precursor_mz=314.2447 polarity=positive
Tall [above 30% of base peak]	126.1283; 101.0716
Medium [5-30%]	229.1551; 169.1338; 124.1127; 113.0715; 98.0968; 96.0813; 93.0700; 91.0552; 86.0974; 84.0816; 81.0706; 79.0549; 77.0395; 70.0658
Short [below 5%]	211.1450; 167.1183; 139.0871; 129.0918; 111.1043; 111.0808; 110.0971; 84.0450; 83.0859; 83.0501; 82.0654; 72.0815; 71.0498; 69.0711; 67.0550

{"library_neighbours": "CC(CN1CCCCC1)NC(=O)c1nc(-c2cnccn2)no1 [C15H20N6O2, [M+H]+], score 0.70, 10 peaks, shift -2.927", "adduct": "[M+H]+", "formula": "C16H31N3O3", "precursor_ion": "C16H32N3O3+", "fragments": "126.1283 C8H16N+, 113.0715 C5H9N2O+, 101.0716 C4H9N2O+", "diagnostic_ions": "84.0816 = tetrahydropyridinium (piperidine type)", "groups": "alcohol, tertiary amine, urea, piperidine", "smiles": "CC(CN1CCCCC1)NC(=O)NCC1(CO)CCOCC1", "instrument": "Bruker timsTOF Pro 2", "collision_energy": "60 eV", "ccs": "180.6"}
